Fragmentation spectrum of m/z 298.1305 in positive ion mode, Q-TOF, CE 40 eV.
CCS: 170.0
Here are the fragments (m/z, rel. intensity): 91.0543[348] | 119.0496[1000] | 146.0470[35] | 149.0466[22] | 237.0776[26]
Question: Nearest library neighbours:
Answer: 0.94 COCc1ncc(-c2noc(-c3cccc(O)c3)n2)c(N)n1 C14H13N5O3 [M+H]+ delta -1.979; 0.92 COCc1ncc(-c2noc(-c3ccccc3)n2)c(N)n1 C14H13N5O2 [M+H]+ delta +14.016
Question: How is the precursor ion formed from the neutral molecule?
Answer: [M+H]+
Question: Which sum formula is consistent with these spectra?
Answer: C15H15N5O2
Question: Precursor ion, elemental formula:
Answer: C15H16N5O2+
Question: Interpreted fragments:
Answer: 146.0470 C6H4N5+, 91.0543 C7H7+
Question: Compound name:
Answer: 2-(methoxymethyl)-5-[5-(3-methylphenyl)-1,2,4-oxadiazol-3-yl]pyrimidin-4-amine
Question: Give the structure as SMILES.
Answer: COCc1ncc(-c2noc(-c3cccc(C)c3)n2)c(N)n1
